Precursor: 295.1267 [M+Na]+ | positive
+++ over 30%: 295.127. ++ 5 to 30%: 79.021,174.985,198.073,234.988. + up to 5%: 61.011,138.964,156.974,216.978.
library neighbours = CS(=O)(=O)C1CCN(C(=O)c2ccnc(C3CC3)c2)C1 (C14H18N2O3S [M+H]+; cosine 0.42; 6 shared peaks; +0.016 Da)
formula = C12H20N2O5
smiles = COC(=O)NC(C(=O)N1CCCC1C(=O)O)C(C)C
instrument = Orbitrap ID-X, MSn scans merged into one pseudo-MS2
collision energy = merged NCE 20/30/40/60
